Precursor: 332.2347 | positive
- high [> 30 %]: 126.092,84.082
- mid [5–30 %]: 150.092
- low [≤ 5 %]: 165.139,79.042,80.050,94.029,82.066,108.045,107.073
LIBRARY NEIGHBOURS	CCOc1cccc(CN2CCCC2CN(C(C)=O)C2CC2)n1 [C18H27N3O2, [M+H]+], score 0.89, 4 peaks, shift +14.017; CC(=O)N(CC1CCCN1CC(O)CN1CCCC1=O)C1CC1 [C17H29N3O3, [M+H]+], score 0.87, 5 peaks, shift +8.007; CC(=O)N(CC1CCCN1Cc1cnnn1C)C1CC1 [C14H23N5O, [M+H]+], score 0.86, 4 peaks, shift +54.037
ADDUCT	[M+H]+
FORMULA	C19H29N3O2
FRAGMENTS	150.092 C9H12NO+, 126.092 C7H12NO+, 84.082 C5H10N+
SMILES	CC(=O)N(CC1CCCN1C(=O)c1cc(CC(C)C)c[nH]1)C1CC1
INSTRUMENT	Bruker timsTOF Pro 2
COLLISION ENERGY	60 eV
